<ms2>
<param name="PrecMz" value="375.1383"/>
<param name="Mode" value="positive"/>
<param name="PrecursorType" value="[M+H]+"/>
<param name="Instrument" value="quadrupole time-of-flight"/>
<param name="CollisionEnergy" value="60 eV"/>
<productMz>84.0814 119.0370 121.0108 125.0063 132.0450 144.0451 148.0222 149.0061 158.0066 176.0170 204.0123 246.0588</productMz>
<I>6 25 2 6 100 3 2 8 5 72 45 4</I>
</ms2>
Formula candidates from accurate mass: C12H28ClN4O3PS (+0.5 ppm), C19H22N2O4S (+2.7 ppm), C13H24F2N2O6S (-3.4 ppm), C13H25Cl2FN4O3 (+6.0 ppm), C11H20F6N2O5 (+9.0 ppm); 113 CHNOPSFCl formulas within 10 ppm. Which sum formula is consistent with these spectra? C19H22N2O4S. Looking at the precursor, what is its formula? C19H23N2O4S+. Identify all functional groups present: carboxylic acid, amide, benzene ring, piperidine, thiazole. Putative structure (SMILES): CC(C)Oc1ccc(-c2nc(C(=O)N3CCCCC3C(=O)O)cs2)cc1. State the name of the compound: 1-{2-[4-(propan-2-yloxy)phenyl]-1,3-thiazole-4-carbonyl}piperidine-2-carboxylic acid.
